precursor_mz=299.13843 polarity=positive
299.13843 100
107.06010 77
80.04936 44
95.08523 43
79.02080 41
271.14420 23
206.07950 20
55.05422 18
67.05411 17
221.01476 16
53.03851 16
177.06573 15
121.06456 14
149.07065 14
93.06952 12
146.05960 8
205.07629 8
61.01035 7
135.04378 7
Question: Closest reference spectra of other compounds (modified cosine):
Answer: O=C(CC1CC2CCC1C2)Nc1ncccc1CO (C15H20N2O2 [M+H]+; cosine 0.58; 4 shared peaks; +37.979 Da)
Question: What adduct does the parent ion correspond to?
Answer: [M+H-H2O]+
Question: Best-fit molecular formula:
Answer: C17H20N2O4
Question: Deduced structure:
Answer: CC(=O)Nc1ccc(NC(=O)C2CC(C)=CCC2C(=O)O)cc1
Question: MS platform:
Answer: Orbitrap ID-X, MSn scans merged into one pseudo-MS2
Question: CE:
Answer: stepped or merged NCE 20/40/45/60
